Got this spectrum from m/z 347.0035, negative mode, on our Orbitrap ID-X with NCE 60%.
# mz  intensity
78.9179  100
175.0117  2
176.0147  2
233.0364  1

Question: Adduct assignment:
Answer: [M-H]-
Question: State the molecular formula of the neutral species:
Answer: C15H13BrN2O3
Question: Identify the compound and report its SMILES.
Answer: COc1cc(C=Nc2oc(C)c(C)c2C#N)cc(Br)c1O
